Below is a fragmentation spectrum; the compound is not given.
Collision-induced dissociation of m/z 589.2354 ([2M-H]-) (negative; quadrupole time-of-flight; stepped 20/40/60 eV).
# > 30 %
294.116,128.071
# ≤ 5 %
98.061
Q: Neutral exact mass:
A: 295.1220
Q: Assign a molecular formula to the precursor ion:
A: C30H35F2N2O8-
Q: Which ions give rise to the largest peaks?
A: 128.071 C6H10NO2-; 98.061 C5H8NO-
Q: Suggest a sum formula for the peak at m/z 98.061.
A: C5H8NO-
Q: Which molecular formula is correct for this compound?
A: C15H18FNO4
Q: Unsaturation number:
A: 7
Q: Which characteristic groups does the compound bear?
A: carboxylic acid; amide; benzene ring; aryl fluoride
Q: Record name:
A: 2-(4-fluorophenyl)-3-[(oxan-3-yl)formamido]propanoic acid
Q: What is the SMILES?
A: O=C(NCC(C(=O)O)c1ccc(F)cc1)C1CCCOC1
